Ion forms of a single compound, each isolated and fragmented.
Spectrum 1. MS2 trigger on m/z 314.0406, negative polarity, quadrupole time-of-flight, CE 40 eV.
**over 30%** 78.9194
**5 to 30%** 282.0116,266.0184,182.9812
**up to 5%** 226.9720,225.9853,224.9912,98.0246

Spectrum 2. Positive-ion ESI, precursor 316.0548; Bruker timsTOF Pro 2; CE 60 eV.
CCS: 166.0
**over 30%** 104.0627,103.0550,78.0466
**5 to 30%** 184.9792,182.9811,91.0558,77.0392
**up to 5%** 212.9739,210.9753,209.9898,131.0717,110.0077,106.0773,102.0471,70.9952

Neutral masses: 315.0479 from 314.0406 as [M-H]-; 315.0475 from 316.0548 as [M+H]+.
1. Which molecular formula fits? C13H18BrNO3
2. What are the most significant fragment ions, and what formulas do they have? from the [M+H]+ precursor, 182.9811 C8H8Br+; 106.0773 C8H10+; 104.0627 C8H8+; 103.0550 C8H7+; 77.0392 C6H5+
3. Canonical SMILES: Cc1cc(C(=O)NC(C)(CO)CO)c(C)cc1Br
